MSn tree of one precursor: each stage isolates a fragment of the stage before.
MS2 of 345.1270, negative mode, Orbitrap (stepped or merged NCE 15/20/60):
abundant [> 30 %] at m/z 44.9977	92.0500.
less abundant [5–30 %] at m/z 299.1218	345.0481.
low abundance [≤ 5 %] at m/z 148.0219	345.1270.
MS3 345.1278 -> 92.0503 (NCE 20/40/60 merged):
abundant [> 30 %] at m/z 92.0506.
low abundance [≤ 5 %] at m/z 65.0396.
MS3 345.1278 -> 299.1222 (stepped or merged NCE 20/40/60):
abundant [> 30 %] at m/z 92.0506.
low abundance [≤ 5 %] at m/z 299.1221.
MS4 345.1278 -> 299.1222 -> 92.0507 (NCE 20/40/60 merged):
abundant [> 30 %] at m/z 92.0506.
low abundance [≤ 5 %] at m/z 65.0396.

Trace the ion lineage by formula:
C18H21N2O3S- -(C12H15NO3S)-> C6H6N-
C18H21N2O3S- -(CH2O2)-> C17H19N2OS- -(C11H13NOS)-> C6H6N-
Adduct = [M+HCOO]-
Formula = C17H20N2OS
Smiles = O=C(NCC1(c2cccs2)CCCC1)Nc1ccccc1
